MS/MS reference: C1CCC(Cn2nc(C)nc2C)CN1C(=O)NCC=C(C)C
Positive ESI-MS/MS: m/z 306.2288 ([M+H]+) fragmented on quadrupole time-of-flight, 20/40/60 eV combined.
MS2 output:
# M/Z	I	assignment
221.1401	100	C11H17N4O+
238.1666	59	C11H20N5O+
195.1607	30	C10H19N4+
306.2291	20	C16H28N5O+
98.0966	18	C6H12N+
141.1025	15	C7H13N2O+
209.1651	10	C12H21N2O+
250.1660	6	C12H20N5O+
Collision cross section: 177.8
